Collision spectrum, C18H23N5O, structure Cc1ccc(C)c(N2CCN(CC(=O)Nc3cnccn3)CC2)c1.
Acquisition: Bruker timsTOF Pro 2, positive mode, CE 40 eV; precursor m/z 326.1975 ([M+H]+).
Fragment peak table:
(70.0660 9%)
(96.0560 2%)
(97.0767 2%)
(105.0704 2%)
(108.0563 8%)
(131.0736 4%)
(132.0815 17%)
(136.0514 17%)
(144.0813 8%)
(145.0894 21%)
(148.1131 6%)
(158.0968 2%)
(160.1130 100%)
(172.1125 2%)
(173.1087 3%)
(175.1239 3%)
(187.1229 4%)
(188.1315 62%)
(202.1468 2%)
(203.1548 54%)
